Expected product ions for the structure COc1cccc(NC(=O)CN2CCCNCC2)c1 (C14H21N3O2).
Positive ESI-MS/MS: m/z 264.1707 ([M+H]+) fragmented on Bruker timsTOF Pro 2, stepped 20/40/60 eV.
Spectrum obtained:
Big peaks (30-100%): m/z 264.1714 [C14H22N3O2+] / 113.1081 [C6H13N2+]
Mid-size peaks (5-30%): m/z 84.0815 [C5H10N+]
Small peaks (0-5%): m/z 136.0771 [C8H10NO+] / 96.0812 [C6H10N+] / 82.0654 [C5H8N+] / 70.0659 [C4H8N+]
CCS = 167.2
